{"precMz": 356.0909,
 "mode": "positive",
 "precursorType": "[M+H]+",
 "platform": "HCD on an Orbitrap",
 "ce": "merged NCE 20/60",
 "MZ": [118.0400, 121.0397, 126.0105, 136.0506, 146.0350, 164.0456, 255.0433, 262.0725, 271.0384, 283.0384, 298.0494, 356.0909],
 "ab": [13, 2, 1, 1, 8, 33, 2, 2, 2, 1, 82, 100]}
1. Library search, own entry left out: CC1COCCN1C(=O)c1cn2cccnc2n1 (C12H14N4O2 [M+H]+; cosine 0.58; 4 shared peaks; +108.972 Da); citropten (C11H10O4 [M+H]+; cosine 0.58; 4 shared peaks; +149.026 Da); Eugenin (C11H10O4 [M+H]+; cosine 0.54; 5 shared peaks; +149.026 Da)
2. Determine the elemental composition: C17H14ClN5O2
3. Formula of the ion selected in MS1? C17H15ClN5O2+
4. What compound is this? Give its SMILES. O=c1c2cnc3nc(-c4ccc(Cl)cc4)nn3c2ccn1CCCO
